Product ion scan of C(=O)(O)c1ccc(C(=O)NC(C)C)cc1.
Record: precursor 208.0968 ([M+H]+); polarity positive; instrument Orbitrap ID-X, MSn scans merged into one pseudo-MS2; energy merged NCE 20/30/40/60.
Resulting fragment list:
44.013:24[CH2NO+] 51.023:13 65.038:93 75.023:11[C6H3+] 77.038:12[C6H5+] 79.054:33[C6H7+] 93.033:3[C6H5O+] 95.049:14[C6H7O+] 105.033:14[C7H5O+] 121.028:8[C7H5O2+] 123.044:20[C7H7O2+] 139.039:13 148.039:7[C8H6NO2+] 149.023:91[C8H5O3+] 166.050:100[C8H8NO3+] 208.097:60[C11H14NO3+]
